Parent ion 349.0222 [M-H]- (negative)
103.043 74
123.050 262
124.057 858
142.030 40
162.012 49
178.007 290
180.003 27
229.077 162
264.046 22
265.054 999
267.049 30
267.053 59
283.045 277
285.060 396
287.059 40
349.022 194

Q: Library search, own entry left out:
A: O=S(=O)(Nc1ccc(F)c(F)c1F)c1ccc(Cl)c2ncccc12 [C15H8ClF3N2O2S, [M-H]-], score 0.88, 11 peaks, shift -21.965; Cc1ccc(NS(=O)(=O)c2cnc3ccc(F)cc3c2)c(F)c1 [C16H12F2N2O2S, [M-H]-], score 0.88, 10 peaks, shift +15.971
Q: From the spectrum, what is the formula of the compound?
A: C16H12ClFN2O2S
Q: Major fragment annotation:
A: 162.012 C9H5ClN-; 124.057 C7H7FN-; 103.043 C7H5N-
Q: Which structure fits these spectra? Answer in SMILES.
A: Cc1ccc(NS(=O)(=O)c2ccc(Cl)c3ncccc23)c(F)c1
Q: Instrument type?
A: Bruker timsTOF Pro 2
Q: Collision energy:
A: 40 eV
Q: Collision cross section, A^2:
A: 174.4
